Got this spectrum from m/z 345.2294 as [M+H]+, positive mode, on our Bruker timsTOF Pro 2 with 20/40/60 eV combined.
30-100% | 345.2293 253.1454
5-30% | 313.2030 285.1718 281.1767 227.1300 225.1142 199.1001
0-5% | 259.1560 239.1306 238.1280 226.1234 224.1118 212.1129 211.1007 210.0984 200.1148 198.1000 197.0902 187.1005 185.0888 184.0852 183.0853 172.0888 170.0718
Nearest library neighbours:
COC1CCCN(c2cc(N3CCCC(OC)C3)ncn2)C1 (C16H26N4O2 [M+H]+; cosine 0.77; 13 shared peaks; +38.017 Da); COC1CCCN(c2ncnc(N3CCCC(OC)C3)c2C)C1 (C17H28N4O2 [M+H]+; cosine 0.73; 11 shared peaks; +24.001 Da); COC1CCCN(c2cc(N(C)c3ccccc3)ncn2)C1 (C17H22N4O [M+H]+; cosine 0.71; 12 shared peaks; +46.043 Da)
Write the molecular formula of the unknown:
C19H28N4O2
Major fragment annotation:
313.2030 C18H25N4O+; 285.1718 C16H21N4O+; 281.1767 C17H21N4+; 259.1560 C14H19N4O+; 253.1454 C15H17N4+; 227.1300 C13H15N4+; 225.1142 C13H13N4+; 199.1001 C11H11N4+
Which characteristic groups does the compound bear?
methoxy, nitrile, pyridine, piperidine
Which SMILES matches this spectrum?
COC1CCCN(c2cc(C)nc(N3CCCC(OC)C3)c2C#N)C1
Name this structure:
2,4-bis(3-methoxypiperidin-1-yl)-6-methylpyridine-3-carbonitrile
